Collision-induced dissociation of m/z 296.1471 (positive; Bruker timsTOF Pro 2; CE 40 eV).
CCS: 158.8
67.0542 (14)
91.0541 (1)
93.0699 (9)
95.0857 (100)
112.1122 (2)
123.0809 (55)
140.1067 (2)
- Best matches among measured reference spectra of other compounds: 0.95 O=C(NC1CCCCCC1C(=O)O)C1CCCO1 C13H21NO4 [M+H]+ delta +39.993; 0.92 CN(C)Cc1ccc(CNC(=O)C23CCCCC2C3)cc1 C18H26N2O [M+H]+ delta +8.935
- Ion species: [M+H]+
- Which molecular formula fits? C13H20F3NO3
- Fragmentation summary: 123.0809 C8H11O+, 95.0857 C7H11+, 93.0699 C7H9+, 67.0542 C5H7+
- How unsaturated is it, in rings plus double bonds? 3
- Structure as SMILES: COC(=O)C1CCCCCC1NC(=O)CCC(F)(F)F
